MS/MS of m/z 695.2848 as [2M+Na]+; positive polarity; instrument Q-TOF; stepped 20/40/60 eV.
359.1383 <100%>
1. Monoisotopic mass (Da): 336.1485
2. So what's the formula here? C17H21FN2O4
3. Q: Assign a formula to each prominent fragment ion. 359.1383 C17H21FN2NaO4+
